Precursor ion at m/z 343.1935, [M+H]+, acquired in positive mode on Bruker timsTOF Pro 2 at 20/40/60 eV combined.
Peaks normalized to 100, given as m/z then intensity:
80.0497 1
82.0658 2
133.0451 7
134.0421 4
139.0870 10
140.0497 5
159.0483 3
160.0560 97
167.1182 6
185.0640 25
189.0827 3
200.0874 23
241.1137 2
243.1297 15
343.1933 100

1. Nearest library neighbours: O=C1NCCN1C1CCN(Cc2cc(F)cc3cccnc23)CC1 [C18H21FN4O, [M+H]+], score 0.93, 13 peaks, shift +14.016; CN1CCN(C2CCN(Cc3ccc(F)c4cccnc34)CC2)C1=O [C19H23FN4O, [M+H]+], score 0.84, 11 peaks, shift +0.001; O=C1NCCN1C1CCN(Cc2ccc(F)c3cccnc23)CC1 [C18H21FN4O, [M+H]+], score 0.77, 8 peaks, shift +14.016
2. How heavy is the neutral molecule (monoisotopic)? 342.1856
3. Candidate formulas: C19H23FN4O (+1.9 ppm), C16H29F3O2S (+6.4 ppm), C16H27FN4OS (-8.0 ppm); 42 CHNOPSFCl formulas within 10 ppm
4. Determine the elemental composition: C19H23FN4O
5. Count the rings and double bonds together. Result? 10
6. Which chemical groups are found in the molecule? tertiary amine, urea, benzene ring, pyridine, piperidine, aryl fluoride
7. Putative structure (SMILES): CN1CCN(C2CCN(Cc3cc(F)cc4cccnc34)CC2)C1=O
